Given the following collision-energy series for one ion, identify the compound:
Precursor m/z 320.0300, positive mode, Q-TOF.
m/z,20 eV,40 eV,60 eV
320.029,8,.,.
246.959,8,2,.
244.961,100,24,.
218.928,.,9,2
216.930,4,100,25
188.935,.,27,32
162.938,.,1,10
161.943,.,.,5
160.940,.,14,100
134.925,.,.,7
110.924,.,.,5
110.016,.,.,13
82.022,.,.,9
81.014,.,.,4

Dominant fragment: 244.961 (C9H7BrFO2+) at low energy, 160.940 (C5H3BrF+) at high energy.
What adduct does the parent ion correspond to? [M+H]+
Which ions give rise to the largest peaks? 244.961 C9H7BrFO2+; 216.930 C7H3BrFO2+; 188.935 C6H3BrFO+; 160.940 C5H3BrF+
Give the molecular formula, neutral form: C12H15BrFNO3
Please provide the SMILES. CCOc1ccc(Br)c(C(=O)NC(C)CO)c1F
